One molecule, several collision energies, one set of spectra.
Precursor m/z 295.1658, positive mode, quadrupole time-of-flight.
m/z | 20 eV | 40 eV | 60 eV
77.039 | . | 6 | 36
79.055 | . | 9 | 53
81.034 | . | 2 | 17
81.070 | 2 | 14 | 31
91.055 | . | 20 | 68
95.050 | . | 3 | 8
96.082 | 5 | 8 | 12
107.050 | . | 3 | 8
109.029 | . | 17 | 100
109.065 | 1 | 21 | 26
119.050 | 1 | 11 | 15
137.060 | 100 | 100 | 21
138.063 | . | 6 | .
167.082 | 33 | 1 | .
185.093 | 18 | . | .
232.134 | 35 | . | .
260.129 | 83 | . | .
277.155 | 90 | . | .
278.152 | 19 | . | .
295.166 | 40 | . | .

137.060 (C8H9O2+) dominates at low energy and 109.029 (C6H5O2+) at high energy.
Precursor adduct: [M+H]+
Base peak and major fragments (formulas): 277.155 C15H21N2O3+, 260.129 C15H18NO3+, 232.134 C14H18NO2+, 185.093 C8H13N2O3+, 167.082 C8H11N2O2+, 137.060 C8H9O2+, 119.050 C8H7O+, 109.065 C7H9O+
Deduce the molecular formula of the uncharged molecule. C15H22N2O4
Deduced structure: CC(C)c1ccoc1C(=O)N1CCCC(O)(CC(N)=O)C1
